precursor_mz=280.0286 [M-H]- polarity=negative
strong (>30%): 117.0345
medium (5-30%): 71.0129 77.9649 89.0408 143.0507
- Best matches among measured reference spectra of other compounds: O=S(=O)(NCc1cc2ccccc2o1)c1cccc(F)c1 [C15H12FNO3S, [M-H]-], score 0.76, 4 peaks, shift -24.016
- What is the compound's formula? C12H11NO5S
- Functional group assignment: carboxylic acid, sulfonamide, benzene ring, furan
- Can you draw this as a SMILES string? OC(=O)C1CCN1S(=O)(=O)c1cc2ccccc2o1
- Which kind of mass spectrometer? Bruker timsTOF Pro 2
- CE: 60 eV
- Collision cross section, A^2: 238.9
